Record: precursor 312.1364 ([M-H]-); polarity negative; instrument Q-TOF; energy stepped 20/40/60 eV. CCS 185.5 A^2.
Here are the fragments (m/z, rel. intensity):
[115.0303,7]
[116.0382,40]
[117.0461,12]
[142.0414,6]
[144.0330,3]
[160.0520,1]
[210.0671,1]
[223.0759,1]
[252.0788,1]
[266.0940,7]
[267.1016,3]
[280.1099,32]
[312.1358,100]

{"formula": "C17H19N3O3", "smiles": "CCc1ccc(C(COC)NC(=O)c2ccc3[nH]cnc3c2)o1"}
